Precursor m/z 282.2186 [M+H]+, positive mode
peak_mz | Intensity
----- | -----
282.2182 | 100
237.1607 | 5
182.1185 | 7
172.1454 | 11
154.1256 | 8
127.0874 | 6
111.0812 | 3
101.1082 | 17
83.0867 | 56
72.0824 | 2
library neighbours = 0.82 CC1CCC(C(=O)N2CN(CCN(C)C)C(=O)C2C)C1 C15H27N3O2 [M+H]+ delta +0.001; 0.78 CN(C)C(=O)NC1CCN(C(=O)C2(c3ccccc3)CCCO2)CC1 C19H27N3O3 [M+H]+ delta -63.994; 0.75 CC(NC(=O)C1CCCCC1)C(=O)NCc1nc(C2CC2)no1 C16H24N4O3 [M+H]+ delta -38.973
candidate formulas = C12H28FN3O3 (-0.5 ppm), C15H27N3O2 (+3.5 ppm), C8H24FN9O (+9.0 ppm); 6 CHNOPSFCl formulas within 10 ppm
formula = C15H27N3O2
fragments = 182.1185 C10H16NO2+; 172.1454 C8H18N3O+; 154.1256 C9H16NO+; 101.1082 C5H13N2+; 83.0867 C6H11+
name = 3-[2-(dimethylamino)ethyl]-5-methyl-1-(1-methylcyclopentanecarbonyl)imidazolidin-4-one
smiles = CC1C(=O)N(CCN(C)C)CN1C(=O)C1(C)CCCC1
instrument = Bruker timsTOF Pro 2
collision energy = 20/40/60 eV combined
ccs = 174.1
